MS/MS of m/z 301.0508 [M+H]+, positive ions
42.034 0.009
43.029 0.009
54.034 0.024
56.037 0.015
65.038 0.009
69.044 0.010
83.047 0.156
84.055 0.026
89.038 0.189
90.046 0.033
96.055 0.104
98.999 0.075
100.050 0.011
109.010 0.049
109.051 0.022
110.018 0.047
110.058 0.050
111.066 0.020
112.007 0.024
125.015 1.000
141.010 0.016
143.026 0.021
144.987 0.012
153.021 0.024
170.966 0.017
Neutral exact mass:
300.0448
Which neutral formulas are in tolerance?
C7H11F2N4O5P (0.0 ppm), C5H13F4N4O2PS (+0.8 ppm), C9H9FN6O3S (-1.9 ppm), C11H13ClN4O2S (-4.2 ppm); 35 CHNOPSFCl formulas within 5 ppm
What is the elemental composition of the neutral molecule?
C11H13ClN4O2S
Enter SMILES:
Cc1ccc(Cl)cc1S(=O)(=O)NCCc1ncn[nH]1
Instrument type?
Orbitrap ID-X
CE:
NCE 60
